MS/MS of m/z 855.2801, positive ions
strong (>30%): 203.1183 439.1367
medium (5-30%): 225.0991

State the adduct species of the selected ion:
[2M+Na]+
Enter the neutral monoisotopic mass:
416.1460
Which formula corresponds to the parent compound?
C21H19F3N4O2
Structure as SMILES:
NC(=O)C1(c2ccccc2)CCN(Cc2nc(-c3cccc(C(F)(F)F)c3)no2)C1
Which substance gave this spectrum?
3-phenyl-1-({3-[3-(trifluoromethyl)phenyl]-1,2,4-oxadiazol-5-yl}methyl)pyrrolidine-3-carboxamide
Instrument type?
Bruker timsTOF Pro 2
Which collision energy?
60 eV
Collision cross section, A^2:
271.4
